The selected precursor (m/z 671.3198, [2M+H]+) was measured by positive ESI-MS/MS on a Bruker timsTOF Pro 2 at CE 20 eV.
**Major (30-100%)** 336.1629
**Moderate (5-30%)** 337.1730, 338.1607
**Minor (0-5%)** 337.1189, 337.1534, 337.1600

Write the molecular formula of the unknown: C18H25NO3S. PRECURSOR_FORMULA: C36H51N2O6S2+.
